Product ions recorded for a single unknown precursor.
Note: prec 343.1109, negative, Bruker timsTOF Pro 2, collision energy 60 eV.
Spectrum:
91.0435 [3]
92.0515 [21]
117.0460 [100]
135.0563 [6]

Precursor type [M-H]-; M(neutral) = 343.1109 + 1.0073 = 344.1182 Da.
Of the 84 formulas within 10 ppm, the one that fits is C18H20N2O3S (-3.7 ppm, RDBE 10).
Product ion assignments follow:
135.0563 C7H7N2O-, loss of C11H12O2S
117.0460 C7H5N2-, loss of C11H14O3S
92.0515 C6H6N-, loss of C12H13NO3S
91.0435 C6H5N-, loss of C12H14NO3S
The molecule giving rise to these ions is CS(=O)(=O)Nc1ccccc1C(=O)NC1CCCc2ccccc21 (C18H20N2O3S).
